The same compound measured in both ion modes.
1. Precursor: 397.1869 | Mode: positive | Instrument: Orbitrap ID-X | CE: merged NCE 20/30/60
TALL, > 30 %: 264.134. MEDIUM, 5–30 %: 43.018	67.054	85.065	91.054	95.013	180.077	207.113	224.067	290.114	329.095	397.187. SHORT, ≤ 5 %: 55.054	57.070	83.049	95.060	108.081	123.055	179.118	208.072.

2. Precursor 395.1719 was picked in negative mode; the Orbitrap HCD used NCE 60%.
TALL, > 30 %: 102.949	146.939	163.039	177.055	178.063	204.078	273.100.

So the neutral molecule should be 396.1796 from 397.1869 as [M+H]+; 396.1792 from 395.1719 as [M-H]-.
1. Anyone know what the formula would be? C21H24N4O4
2. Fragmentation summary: from the [M+H]+ precursor, 290.114 C14H16N3O4+; 264.134 C13H18N3O3+; 180.077 C8H10N3O2+; 91.054 C7H7+; 43.018 C2H3O+
3. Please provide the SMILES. Cn1c(=O)c2cc(C(=O)NCc3ccccc3)n(CC3CCCO3)c2n(C)c1=O
